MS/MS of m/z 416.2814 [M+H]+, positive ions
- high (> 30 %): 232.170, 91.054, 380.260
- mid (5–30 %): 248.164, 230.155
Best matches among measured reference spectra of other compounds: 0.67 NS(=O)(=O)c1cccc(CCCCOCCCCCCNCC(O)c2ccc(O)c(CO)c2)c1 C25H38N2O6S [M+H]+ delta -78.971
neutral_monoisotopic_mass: 415.2723
From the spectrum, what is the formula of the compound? C25H37NO4
Is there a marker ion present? 91.054 = benzyl/tropylium
Superclass/class: Benzenoids > Benzene and substituted derivatives > Benzyl alcohols
Detected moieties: phenol, alcohol, secondary amine, benzene ring
Top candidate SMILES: OCc1cc(C(O)CNCCCCCCOCCCCc2ccccc2)ccc1O
Proper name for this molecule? salmeterol
Instrument: Orbitrap ID-X
Collision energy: 30% (normalized)
